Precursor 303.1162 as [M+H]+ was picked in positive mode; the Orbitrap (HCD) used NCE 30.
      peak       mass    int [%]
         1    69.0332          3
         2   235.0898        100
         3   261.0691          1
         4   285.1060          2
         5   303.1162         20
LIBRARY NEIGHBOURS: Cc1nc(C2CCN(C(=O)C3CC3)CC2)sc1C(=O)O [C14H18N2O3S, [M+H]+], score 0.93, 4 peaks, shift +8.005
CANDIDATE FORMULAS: C16H18N2O2S (+0.1 ppm), C14H20FO4P (+2.0 ppm), C10H24Cl2N4S (-3.1 ppm); 23 CHNOPSFCl formulas within 5 ppm
FORMULA: C16H18N2O2S
FRAGMENTS: 235.0898 C12H15N2OS+, 69.0332 C4H5O+
SMILES: CCOc1ccc(-c2nc(NC(=O)C3CC3)sc2C)cc1
